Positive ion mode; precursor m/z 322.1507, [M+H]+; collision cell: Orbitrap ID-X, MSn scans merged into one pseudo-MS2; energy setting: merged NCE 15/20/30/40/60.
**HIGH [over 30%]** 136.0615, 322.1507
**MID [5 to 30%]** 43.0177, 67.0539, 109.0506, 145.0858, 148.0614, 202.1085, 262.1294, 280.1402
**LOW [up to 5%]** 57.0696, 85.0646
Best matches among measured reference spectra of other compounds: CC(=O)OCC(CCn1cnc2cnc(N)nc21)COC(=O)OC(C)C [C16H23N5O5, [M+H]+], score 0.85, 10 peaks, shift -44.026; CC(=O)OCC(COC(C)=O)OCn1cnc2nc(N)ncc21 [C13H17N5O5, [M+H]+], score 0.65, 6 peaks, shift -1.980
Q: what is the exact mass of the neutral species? 321.1437
Possible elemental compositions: C14H19N5O4 (-0.9 ppm), C9H20ClN9O2 (+1.8 ppm), C9H22F3N5O2S (-3.8 ppm), C7H16F5N9 (-4.5 ppm), C14H22ClF2N3O (+4.6 ppm); 15 CHNOPSFCl formulas within 5 ppm
Best-fit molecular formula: C14H19N5O4
Motif-indicating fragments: 57.0696 = butyl cation
From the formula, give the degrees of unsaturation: 8
Identify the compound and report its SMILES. O=C(C)OCC(CCn1cnc2cnc(N)nc21)COC(C)=O
Compound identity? famciclovir
